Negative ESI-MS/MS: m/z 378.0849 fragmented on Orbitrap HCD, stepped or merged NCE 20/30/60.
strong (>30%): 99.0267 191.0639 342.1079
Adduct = [M+Cl]-
Formula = C18H18FN3OS
Name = N-(3-FLUORO-4-METHYLPHENYL)-4-(PROPAN-2-YL)-2-(1H-PYRROL-1-YL)-1,3-THIAZOLE-5-CARBOXAMIDE
Smiles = Cc1ccc(NC(=O)c2sc(-n3cccc3)nc2C(C)C)cc1F
